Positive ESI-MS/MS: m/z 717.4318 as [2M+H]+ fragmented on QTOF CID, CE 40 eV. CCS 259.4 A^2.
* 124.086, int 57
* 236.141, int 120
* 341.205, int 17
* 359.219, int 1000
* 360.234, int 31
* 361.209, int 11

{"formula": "C18H26N6O2", "fragments": "359.219 C18H27N6O2+; 236.141 C12H18N3O2+; 124.086 C6H10N3+", "rdbe": "9", "smiles": "OC1(Cc2nc(C3CC3)no2)CCCN(Cc2nnc3n2CCCC3)C1"}
